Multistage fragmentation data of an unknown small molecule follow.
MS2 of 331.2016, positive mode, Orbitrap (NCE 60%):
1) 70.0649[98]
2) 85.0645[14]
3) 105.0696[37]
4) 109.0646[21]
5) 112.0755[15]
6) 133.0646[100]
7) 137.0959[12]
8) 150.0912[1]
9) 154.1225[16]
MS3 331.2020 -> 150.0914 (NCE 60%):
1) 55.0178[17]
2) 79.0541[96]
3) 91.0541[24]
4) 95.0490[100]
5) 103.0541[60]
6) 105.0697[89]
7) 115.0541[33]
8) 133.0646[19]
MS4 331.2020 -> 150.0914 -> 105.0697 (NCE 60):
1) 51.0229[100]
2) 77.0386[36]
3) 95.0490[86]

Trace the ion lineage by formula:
C19H27N2O3+ -(C10H15NO2)-> C9H12NO+ -(CH3NO)-> C8H9+
1. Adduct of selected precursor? [M+H]+
2. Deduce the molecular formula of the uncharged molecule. C19H26N2O3
3. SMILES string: CC1(C)C2OCCCC2C1(N)C(=O)NC1c2ccccc2CC1O
